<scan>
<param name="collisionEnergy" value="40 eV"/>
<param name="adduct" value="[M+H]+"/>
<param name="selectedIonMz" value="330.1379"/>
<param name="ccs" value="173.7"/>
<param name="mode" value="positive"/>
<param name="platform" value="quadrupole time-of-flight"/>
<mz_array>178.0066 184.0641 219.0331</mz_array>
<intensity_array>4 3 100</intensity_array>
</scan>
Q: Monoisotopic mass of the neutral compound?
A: 329.1295
Q: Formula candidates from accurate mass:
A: C15H23NO5S (+2.8 ppm), C18H20ClN3O (+3.4 ppm), C14H24N3O2PS (-6.3 ppm); 42 CHNOPSFCl formulas within 10 ppm
Q: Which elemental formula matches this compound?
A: C18H20ClN3O
Q: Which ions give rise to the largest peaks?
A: 219.0331 C11H8ClN2O+
Q: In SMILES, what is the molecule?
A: C1CN(C(=O)c2cn(C)nc2-c2ccccc2Cl)CC2(C1)CC2
